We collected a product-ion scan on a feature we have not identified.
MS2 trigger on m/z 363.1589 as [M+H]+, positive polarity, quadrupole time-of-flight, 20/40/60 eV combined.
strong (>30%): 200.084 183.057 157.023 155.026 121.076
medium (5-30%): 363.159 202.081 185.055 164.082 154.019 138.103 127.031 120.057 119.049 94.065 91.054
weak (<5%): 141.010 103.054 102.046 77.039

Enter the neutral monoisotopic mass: 362.1510. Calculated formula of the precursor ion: C18H24ClN4O2+. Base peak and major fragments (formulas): 200.084 C10H15ClNO+; 183.057 C10H12ClO+; 164.082 C8H10N3O+; 155.026 C8H8ClO+; 138.103 C7H12N3+; 121.076 C7H9N2+; 119.049 C8H7O+; 91.054 C7H7+. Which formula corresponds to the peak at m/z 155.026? C8H8ClO+. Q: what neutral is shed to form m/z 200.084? C8H9N3O. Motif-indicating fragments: 91.054 = benzyl/tropylium, 77.039 = phenyl. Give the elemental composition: C18H23ClN4O2. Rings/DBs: 9. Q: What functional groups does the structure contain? urea, benzene ring, pyrazole, aryl chloride. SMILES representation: CCOc1ccc(Cl)cc1CCNC(=O)NC1CCc2[nH]ncc2C1.
